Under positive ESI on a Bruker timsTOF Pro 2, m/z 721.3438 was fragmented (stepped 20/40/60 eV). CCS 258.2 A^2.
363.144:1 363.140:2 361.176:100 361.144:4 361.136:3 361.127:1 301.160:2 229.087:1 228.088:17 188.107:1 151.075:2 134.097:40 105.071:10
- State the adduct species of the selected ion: [2M+H]+
- Which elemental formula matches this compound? C19H24N2O5
- Exercise: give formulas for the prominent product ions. 361.176 C19H25N2O5+, 228.088 C10H14NO5+, 134.097 C9H12N+
- Canonical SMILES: O=C(O)CC1CN(C(=O)C2CC(=O)N(CCc3ccccc3)C2)CCO1
